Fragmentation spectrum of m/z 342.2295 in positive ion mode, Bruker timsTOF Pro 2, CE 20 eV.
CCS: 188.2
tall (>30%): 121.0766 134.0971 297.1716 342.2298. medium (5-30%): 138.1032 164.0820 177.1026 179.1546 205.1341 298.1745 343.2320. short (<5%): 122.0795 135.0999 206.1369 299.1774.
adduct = [M+H]+
formula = C19H27N5O
name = 1-[2-(dimethylamino)-2-(4-methylphenyl)ethyl]-3-(4,5,6,7-tetrahydro-1H-indazol-7-yl)urea
smiles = Cc1ccc(C(CNC(=O)NC2CCCc3cn[nH]c32)N(C)C)cc1
